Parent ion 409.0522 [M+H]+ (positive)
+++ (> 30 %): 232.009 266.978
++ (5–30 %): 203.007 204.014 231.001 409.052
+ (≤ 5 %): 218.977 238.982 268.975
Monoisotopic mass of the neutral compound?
408.0444
Determine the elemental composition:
C19H15Cl2FN2O3
What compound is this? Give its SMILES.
O=C(NCCN1C(=O)CCC1=O)c1ccc(F)cc1-c1ccc(Cl)c(Cl)c1
Name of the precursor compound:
3',4'-dichloro-N-[2-(2,5-dioxopyrrolidin-1-yl)ethyl]-5-fluoro-[1,1'-biphenyl]-2-carboxamide
Instrument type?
Bruker timsTOF Pro 2
Which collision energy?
20/40/60 eV combined
Collision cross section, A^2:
192.0
